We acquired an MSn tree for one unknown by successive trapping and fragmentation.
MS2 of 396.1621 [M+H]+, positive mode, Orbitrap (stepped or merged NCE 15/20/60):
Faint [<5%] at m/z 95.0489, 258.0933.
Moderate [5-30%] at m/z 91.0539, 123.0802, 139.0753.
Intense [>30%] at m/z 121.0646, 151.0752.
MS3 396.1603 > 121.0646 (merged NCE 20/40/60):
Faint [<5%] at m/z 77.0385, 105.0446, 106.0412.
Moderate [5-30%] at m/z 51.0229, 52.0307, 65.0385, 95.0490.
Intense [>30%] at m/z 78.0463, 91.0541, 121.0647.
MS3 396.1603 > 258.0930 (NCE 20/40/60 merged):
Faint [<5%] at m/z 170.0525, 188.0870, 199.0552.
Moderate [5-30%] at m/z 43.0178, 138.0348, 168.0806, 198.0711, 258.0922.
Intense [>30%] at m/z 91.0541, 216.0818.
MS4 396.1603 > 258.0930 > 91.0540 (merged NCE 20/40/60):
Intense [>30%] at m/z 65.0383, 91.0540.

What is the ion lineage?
C23H23FNO4+ -(C15H14FNO3)-> C8H9O+
C23H23FNO4+ -(C8H10O2)-> C15H13FNO2+ -(C8H6FNO2)-> C7H7+
{"formula": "C23H22FNO4", "smiles": "c1(CN(C(C)=O)c2cc(F)ccc2Oc2ccccc2)cc(OC)ccc1OC"}
